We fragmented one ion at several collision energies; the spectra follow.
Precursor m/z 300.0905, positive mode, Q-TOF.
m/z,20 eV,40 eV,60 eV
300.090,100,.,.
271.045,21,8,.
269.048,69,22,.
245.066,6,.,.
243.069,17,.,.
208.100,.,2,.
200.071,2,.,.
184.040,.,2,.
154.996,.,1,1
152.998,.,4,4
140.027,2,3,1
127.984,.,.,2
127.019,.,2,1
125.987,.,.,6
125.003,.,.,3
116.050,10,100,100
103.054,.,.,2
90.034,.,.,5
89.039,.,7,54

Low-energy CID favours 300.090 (C16H15ClN3O+), whereas high-energy CID favours 116.050 (C8H6N+).
ADDUCT: [M+H]+
FRAGMENTS: 269.048 C15H10ClN2O+, 243.069 C14H12ClN2+, 116.050 C8H6N+, 89.039 C7H5+
FORMULA: C16H14ClN3O
SMILES: CNC(=O)c1ccc(NCc2ccc(C#N)cc2)cc1Cl
